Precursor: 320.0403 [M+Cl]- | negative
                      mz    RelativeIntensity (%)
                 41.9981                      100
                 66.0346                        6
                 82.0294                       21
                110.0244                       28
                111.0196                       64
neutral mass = 285.0709
formula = C9H11N5O6
diagnostic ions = 41.9981 = cyanate
smiles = [N-]=[N+]=NC1(CO)OC(n2ccc(=O)[nH]c2=O)C(O)C1O
instrument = Orbitrap ID-X
collision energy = 60% (normalized)
